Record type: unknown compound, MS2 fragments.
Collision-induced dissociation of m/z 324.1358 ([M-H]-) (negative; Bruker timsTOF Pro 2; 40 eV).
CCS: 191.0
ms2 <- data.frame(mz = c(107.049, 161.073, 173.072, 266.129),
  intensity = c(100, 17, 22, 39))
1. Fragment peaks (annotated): 266.129 C16H16N3O-; 161.073 C9H9N2O-; 107.049 C7H7O-
2. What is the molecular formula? C18H19N3O3
3. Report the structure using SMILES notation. Cc1ccc(OCC(=O)Nc2ccc(NC(=O)C3CC3)nc2)cc1
